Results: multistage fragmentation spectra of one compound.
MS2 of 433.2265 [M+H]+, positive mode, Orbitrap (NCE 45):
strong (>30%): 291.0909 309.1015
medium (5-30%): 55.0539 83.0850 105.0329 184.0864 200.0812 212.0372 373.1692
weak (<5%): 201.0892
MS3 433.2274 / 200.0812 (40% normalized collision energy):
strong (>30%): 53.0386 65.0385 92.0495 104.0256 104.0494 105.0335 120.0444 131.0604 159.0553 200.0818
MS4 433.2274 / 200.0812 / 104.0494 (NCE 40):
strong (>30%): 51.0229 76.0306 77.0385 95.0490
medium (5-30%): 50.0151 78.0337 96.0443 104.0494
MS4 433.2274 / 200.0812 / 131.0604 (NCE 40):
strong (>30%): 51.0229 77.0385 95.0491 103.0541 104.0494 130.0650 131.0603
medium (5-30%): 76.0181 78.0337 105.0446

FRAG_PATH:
C22H33N4O3S+, minus C11H23NO2S gives C11H10N3O+, minus C4H4N2O gives C7H6N+
1. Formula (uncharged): C22H32N4O3S
2. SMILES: C1(N(CC)S(=O)(=O)c2ccc(C(=O)Nc3cc(C)nn3C(C)C)cc2)CCCCC1
